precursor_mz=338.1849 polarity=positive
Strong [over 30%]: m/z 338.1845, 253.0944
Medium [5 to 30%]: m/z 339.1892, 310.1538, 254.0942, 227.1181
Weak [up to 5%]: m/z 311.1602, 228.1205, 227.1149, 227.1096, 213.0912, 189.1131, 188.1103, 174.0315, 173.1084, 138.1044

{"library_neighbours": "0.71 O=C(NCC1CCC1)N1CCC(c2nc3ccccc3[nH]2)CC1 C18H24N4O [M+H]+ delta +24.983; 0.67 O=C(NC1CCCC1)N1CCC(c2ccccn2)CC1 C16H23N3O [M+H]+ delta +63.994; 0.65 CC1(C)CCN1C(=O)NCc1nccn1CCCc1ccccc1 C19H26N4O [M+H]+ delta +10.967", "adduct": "[M+Na]+", "candidate_formulas": "C9H27FN7O2P (+2.8 ppm), C18H25N3O2 (+3.2 ppm), C8H23F2N9O2 (+4.4 ppm), C11H22FN9O (+8.1 ppm); 19 CHNOPSFCl formulas within 10 ppm", "formula": "C18H25N3O2", "smiles": "O=C(NCC1CCC1)NC(CN1CCCC1=O)c1ccccc1", "name": "3-(cyclobutylmethyl)-1-[2-(2-oxopyrrolidin-1-yl)-1-phenylethyl]urea", "instrument": "Bruker timsTOF Pro 2", "collision_energy": "40 eV", "ccs": "188.3"}
